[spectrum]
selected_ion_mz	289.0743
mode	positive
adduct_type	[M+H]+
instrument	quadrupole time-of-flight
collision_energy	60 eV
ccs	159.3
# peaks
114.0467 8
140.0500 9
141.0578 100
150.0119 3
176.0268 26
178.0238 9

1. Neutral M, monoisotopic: 288.0666
2. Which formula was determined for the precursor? C15H14ClN2O2+
3. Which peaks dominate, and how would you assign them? 176.0268 C10H7ClN+, 141.0578 C10H7N+, 140.0500 C10H6N+
4. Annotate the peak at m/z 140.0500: C10H6N+
5. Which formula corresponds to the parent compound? C15H13ClN2O2
6. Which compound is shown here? 1-[(5-chloroquinolin-8-yl)methyl]-3-methylpyrrolidine-2,5-dione
7. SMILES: CC1CC(=O)N(Cc2ccc(Cl)c3cccnc23)C1=O
